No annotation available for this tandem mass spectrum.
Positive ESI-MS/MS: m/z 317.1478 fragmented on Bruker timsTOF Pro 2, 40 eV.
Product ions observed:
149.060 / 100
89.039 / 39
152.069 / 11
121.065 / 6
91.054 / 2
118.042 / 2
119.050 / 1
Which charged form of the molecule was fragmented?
[M+H]+
Give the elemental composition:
C15H19F3N2O2
Structure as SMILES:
COCc1ccc(C(=O)N2CC(N)CCC2C(F)(F)F)cc1
